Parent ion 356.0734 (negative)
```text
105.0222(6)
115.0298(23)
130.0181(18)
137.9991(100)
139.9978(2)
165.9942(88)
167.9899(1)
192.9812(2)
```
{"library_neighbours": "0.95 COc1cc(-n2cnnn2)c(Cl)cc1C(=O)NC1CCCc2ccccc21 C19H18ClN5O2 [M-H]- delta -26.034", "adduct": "[M-H]-", "formula": "C14H14ClF2N5O2", "smiles": "COc1cc(-n2cnnn2)c(Cl)cc1C(=O)NC1CCCC1(F)F", "instrument": "Bruker timsTOF Pro 2", "collision_energy": "60 eV", "ccs": "178.7"}
